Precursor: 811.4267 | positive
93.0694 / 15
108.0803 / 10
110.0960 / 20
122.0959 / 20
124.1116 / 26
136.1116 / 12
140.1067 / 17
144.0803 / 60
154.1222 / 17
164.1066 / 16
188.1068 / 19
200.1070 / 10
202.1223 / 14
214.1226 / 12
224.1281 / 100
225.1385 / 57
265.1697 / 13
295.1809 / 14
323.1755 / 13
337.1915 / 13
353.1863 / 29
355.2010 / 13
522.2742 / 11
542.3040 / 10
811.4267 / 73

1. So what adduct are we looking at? [M+H]+
2. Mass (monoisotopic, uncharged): 810.4204
3. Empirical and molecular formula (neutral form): C46H58N4O9
4. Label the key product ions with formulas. 225.1385 C15H17N2+; 224.1281 C12H18NO3+; 144.0803 C10H10N+
5. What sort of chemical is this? Alkaloids and derivatives / Vinca alkaloids
6. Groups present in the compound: ester; alcohol; methoxy; tertiary amine; aniline nitrogen; benzene ring; indole
7. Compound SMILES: CCC1(O)CC2CN(CCc3c([nH]c4ccccc34)C(C(=O)OC)(c3cc4c(cc3OC)N(C)C3C(O)(C(=O)OC)C(OC(C)=O)C5(CC)C=CCN6CCC43C65)C2)C1
8. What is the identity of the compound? vinblastine
9. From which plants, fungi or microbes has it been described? Catharanthus roseus, Catharanthus trichophyllus, Catharanthus ovalis
10. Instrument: Orbitrap ID-X
11. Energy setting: NCE 20/45/60 merged
